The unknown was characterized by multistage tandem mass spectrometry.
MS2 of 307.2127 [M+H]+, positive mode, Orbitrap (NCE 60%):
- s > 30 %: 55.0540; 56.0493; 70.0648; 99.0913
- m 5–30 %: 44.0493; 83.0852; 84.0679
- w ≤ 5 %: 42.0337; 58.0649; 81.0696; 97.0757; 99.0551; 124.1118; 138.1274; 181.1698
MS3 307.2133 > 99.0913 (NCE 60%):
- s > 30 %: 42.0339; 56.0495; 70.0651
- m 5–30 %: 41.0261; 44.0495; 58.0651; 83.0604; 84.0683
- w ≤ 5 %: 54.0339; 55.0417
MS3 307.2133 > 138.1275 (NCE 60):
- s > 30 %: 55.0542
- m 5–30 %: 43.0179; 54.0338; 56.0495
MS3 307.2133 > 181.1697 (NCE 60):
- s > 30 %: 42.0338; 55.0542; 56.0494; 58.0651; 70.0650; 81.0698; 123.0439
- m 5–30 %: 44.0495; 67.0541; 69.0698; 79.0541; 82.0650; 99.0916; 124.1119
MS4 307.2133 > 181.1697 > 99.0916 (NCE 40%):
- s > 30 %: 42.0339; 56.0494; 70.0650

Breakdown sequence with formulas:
C16H27N4O2+ -(C11H16N2O2)-> C5H11N2+
C16H27N4O2+ -(C7H11N3O2)-> C9H16N+
C16H27N4O2+ -(C5H6N2O2)-> C11H21N2+ -(C6H10)-> C5H11N2+
Elemental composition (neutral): C16H26N4O2. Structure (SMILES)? Cc1cc(NC(=O)CN2CCN(CC3(C)CCC3)CC2)no1.
